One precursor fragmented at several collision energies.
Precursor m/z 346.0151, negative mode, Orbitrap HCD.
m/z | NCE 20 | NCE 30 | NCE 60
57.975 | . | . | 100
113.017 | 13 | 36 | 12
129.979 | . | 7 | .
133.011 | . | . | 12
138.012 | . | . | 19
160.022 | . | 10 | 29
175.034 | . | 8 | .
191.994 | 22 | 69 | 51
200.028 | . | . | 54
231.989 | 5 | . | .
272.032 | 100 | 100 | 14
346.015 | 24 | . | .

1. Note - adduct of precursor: [M-H]-
2. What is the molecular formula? C15H13N3OS3
3. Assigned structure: Cc1csc(NC(=O)CSc2nc(-c3ccccc3)cs2)n1
